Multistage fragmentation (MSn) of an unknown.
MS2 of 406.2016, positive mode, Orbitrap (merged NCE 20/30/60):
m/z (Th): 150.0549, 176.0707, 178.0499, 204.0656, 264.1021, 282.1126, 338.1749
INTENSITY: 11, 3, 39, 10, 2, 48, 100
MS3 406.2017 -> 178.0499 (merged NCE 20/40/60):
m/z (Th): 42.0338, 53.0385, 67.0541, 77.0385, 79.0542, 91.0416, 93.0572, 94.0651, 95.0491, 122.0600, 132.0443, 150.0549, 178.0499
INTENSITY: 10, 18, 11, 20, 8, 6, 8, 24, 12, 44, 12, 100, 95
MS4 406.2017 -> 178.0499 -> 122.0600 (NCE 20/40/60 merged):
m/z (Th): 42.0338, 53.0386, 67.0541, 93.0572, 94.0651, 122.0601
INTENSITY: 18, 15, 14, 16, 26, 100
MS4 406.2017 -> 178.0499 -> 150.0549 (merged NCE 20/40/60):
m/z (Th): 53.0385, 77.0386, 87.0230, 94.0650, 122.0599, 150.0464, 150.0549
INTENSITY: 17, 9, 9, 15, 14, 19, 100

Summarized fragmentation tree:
C25H28NO4+ -(C16H20O)-> C9H8NO3+ -(C2O2)-> C7H8NO+
C25H28NO4+ -(C16H20O)-> C9H8NO3+ -(CO)-> C8H8NO2+
Question: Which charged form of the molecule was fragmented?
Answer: [M+H]+
Question: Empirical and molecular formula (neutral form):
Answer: C25H27NO4
Question: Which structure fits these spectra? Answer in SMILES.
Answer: CCCCOC(=O)C1=C(C)NC2=C(C(=O)CC(c3ccccc3)C2)C1c1ccco1
